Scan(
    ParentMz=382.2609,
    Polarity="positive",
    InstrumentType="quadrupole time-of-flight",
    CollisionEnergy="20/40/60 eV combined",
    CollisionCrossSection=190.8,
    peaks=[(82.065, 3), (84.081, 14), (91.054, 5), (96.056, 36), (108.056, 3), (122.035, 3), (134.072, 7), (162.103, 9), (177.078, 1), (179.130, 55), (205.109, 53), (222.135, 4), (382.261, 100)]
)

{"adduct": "[M+H]+", "formula": "C22H31N5O", "smiles": "C1CC(Nc2cccnn2)CCN1C(=O)NC(CCC)CCc1ccccc1", "name": "N-(1-phenylhexan-3-yl)-4-[(pyridazin-3-yl)amino]piperidine-1-carboxamide"}
